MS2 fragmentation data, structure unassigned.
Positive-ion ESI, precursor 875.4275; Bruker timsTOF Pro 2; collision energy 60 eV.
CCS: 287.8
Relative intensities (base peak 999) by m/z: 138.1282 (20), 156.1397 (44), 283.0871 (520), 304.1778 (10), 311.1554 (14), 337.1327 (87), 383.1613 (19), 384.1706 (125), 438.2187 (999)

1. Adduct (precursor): [2M+H]+
2. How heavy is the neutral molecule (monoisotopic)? 437.2097
3. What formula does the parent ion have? C40H63N10O8S2+
4. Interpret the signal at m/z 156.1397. C9H18NO+
5. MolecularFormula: C20H31N5O4S
6. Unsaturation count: 8
7. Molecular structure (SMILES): CS(=O)(=O)N1CCN(c2ccc(NC(=O)N3CCCC(OCC4CC4)C3)cn2)CC1
8. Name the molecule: 3-(cyclopropylmethoxy)-N-[6-(4-methanesulfonylpiperazin-1-yl)pyridin-3-yl]piperidine-1-carboxamide
